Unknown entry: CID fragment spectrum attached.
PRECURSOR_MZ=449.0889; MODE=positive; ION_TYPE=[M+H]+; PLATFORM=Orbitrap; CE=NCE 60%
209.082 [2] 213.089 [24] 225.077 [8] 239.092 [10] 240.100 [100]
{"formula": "C20H15F3N4O3S", "smiles": "COc1ccc2nc(-c3ccc(NS(=O)(=O)c4cccc(C(F)(F)F)c4)cc3)cn2n1"}
